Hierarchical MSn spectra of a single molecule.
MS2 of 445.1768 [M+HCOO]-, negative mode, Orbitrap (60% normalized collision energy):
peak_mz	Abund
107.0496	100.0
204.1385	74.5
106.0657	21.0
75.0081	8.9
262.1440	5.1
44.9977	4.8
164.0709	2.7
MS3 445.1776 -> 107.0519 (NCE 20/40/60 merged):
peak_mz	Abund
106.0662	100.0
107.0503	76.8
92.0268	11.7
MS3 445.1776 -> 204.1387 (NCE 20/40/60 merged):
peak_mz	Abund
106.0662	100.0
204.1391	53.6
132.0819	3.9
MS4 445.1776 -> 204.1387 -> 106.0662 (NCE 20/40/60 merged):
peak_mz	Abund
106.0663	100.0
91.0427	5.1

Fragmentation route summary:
C23H26FN2O6- -(C10H8FNO5)-> C13H18NO- -(C6H10O)-> C7H8N-
1. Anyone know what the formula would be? C22H25FN2O4
2. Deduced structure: Cc1cccc(OCC(=O)NC2CCCC(OC(=O)Nc3ccc(F)cc3)C2)c1
